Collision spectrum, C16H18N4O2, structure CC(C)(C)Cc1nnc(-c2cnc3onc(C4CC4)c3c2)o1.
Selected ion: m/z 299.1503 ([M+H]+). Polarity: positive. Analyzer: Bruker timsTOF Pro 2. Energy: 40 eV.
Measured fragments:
(243.089 0.34)
(203.061 0.38)
(202.050 0.14)
(201.078 0.40)
(188.049 0.20)
(187.052 0.59)
(186.067 1.00)
(185.058 0.16)
(184.052 0.24)
(161.045 0.23)
(160.039 0.31)
(159.056 0.37)
(147.019 0.43)
(131.061 0.21)
(106.040 0.17)
